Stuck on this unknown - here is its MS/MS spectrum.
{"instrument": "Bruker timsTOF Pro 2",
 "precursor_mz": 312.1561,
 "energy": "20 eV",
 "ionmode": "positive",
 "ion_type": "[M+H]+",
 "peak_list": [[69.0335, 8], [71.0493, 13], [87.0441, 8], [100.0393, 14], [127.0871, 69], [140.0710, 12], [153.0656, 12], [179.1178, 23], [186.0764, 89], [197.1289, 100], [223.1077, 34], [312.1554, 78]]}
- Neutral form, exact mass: 311.1481
- Which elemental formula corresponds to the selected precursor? C14H22N3O5+
- What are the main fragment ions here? 223.1077 C11H15N2O3+, 197.1289 C10H17N2O2+, 186.0764 C8H12NO4+, 179.1178 C10H15N2O+, 127.0871 C6H11N2O+
- State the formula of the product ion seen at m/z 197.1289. C10H17N2O2+
- Precursor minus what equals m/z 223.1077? C3H7NO2
- Formula: C14H21N3O5
- rdbe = 6
- Groups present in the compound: carboxylic acid, amide, methoxy, pyrazole
- What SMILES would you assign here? COCCn1cc(C2OCCC2C(=O)NC(C)C(=O)O)cn1
